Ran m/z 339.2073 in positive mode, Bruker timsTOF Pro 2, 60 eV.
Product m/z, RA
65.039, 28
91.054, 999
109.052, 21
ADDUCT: [M+H]+
FORMULA: C21H26N2O2
RDBE: 10
GROUPS: amide, methoxy, tertiary amine, benzene ring
SMILES: COc1ccccc1NC(=O)CN(Cc1ccccc1)C(C)C1CC1
NAME: 2-[benzyl(1-cyclopropylethyl)amino]-N-(2-methoxyphenyl)acetamide
